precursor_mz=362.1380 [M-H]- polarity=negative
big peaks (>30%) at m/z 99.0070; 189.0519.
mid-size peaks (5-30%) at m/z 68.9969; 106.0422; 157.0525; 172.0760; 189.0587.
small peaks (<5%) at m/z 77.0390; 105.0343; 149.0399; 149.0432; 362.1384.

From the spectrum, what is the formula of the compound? C20H20F3NO2. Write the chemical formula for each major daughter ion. 172.0760 C11H10NO-; 157.0525 C10H7NO-; 106.0422 C7H6O-; 99.0070 C2H2F3O-; 68.9969 CF3-. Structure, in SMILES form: O=C(NC(c1ccccc1)C1CC1)c1ccc(COCC(F)(F)F)cc1. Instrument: Bruker timsTOF Pro 2. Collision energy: 40 eV. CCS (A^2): 192.7.
